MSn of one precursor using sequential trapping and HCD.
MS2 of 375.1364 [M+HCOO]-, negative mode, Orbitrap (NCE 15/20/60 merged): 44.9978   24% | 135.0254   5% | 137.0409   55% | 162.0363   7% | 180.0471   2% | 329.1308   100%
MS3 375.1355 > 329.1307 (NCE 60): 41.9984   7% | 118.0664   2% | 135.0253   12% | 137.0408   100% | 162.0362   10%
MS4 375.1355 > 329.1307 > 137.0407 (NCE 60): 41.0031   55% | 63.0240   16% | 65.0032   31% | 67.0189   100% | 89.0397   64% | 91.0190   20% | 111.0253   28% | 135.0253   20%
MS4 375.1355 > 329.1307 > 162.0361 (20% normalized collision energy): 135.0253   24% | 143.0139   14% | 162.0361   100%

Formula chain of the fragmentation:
C19H20FN2O5- -(CH2O2)-> C18H18FN2O3- -(C10H12N2O2)-> C8H6FO-
C19H20FN2O5- -(CH2O2)-> C18H18FN2O3- -(C9H13NO2)-> C9H5FNO-
1. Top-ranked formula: C18H19FN2O3
2. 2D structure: O=C(NCC(CO)Cc1cccnc1)C1Cc2cc(F)ccc2O1
